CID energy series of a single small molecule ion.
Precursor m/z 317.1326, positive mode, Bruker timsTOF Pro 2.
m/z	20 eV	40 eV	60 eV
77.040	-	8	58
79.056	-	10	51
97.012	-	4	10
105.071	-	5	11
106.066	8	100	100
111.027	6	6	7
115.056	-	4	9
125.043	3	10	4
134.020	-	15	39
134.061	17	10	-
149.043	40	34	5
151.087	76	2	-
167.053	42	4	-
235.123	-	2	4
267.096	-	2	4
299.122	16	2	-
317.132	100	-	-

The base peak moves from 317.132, C17H21N2O2S+, at the lowest energy to 106.066, C7H8N+, at the highest.
Name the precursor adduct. [M+H]+. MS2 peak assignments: 299.122 C17H19N2OS+, 167.053 C9H11OS+, 151.087 C8H11N2O+, 149.043 C9H9S+, 134.061 C8H8NO+, 134.020 C8H6S+, 106.066 C7H8N+, 97.012 C5H5S+. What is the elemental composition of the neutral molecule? C17H20N2O2S. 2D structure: Cc1ccc(C(=O)NCC2(C)OCCc3sccc32)nc1C.
